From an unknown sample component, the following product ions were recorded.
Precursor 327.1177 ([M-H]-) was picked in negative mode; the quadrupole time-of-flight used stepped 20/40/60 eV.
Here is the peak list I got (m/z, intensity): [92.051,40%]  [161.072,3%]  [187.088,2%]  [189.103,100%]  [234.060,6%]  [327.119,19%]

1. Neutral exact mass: 328.1245
2. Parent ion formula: C18H19N2O2S-
3. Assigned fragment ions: 234.060 C12H12NO2S-; 189.103 C11H13N2O-; 92.051 C6H6N-
4. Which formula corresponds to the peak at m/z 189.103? C11H13N2O-
5. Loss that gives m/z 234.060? C6H7N
6. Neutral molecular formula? C18H20N2O2S
7. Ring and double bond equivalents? 10
8. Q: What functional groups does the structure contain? amide; benzene ring; pyrrolidine; thiophene
9. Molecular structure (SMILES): O=C(Nc1ccccc1)C1CCCN1C(=O)CCc1cccs1
